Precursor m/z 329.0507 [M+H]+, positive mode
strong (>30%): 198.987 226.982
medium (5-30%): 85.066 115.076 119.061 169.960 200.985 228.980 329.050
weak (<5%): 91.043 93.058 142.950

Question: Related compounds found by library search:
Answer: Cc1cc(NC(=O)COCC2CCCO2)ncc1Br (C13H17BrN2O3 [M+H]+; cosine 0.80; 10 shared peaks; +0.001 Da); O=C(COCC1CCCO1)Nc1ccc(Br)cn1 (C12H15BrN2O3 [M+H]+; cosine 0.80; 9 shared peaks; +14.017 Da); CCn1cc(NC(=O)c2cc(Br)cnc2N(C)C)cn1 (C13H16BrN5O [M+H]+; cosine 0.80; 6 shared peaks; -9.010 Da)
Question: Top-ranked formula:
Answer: C13H17BrN2O3
Question: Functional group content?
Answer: amide, pyridine, aryl bromide
Question: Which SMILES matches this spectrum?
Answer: Cc1ccnc(NC(=O)COCC2CCCO2)c1Br
Question: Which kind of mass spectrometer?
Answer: Bruker timsTOF Pro 2
Question: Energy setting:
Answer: 20/40/60 eV combined
Question: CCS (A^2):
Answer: 162.0
